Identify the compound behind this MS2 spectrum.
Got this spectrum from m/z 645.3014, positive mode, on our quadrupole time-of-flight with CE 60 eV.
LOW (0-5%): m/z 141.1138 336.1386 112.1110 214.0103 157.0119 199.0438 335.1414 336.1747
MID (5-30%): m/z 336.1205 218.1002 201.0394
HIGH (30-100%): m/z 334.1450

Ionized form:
[2M+Na]+
Which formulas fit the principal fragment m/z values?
334.1450 C16H25NNaO3S+, 112.1110 C7H14N+
Identify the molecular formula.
C16H25NO3S
2D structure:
CCOc1cc(C)ccc1S(=O)(=O)N1CC(C)CC(C)C1
Record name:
1-(2-ethoxy-4-methylbenzenesulfonyl)-3,5-dimethylpiperidine
